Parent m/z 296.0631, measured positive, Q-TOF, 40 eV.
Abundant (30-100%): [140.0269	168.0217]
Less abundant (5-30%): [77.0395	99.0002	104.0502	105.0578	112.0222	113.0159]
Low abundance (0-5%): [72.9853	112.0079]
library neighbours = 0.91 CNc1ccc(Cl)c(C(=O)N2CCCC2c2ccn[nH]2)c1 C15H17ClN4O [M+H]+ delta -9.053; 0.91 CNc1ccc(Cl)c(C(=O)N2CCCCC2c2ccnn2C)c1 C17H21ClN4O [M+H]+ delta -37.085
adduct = [M+H]+
neutral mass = 295.0546
formula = C13H14ClN3OS
fragments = 168.0217 C8H7ClNO+; 140.0269 C7H7ClN+; 113.0159 C6H6Cl+; 105.0578 C7H7N+; 104.0502 C7H6N+
diagnostic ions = 77.0395 = phenyl
rdbe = 8
smiles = CNc1ccc(Cl)c(C(=O)NCc2nc(C)cs2)c1
